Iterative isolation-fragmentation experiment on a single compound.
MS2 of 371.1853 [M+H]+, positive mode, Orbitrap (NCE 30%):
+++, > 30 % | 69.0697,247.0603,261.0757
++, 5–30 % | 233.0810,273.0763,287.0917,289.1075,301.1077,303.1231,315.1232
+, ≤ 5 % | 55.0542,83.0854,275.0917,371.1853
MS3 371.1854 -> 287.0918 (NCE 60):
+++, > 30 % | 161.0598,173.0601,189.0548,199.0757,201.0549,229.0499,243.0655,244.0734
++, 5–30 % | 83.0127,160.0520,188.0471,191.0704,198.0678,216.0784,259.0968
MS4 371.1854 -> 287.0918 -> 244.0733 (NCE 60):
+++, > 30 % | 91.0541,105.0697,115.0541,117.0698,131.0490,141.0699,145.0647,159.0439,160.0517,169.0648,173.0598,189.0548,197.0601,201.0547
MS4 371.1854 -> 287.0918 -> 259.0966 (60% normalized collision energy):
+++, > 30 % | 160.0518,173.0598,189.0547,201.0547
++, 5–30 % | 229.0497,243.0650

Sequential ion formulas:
C22H27O5+ -(C6H12)-> C16H15O5+ -(C2H3O)-> C14H12O4+
C22H27O5+ -(C6H12)-> C16H15O5+ -(CO)-> C15H15O4+
Q: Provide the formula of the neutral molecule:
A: C22H26O5
Q: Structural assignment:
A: COC1=C(C)C(=O)c2c(cc(O)c3c2OC(C)C3(C)CCC=C(C)C)C1=O
Q: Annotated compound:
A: Furaquinocin C
